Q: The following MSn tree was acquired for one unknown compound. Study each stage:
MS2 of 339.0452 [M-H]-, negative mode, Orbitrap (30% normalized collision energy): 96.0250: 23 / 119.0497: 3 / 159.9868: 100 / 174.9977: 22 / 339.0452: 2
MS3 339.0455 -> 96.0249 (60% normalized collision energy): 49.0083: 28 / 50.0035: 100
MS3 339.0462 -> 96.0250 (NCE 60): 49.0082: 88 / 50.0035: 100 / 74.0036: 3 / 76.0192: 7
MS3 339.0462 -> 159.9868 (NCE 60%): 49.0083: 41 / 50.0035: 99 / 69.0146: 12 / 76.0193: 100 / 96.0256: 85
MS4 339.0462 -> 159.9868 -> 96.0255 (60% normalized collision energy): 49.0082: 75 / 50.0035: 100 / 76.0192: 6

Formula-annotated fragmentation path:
C14H12FN2O5S- -(C9H9NO5S)-> C5H3FN-
C14H12FN2O5S- -(C9H9NO5S)-> C5H3FN-
C14H12FN2O5S- -(C6H10FNO4)-> C8H2NOS-
formula: C14H13FN2O5S
smiles: S(=O)(=O)(NC(Cc1ccc(O)cc1)C(=O)O)c1cncc(F)c1
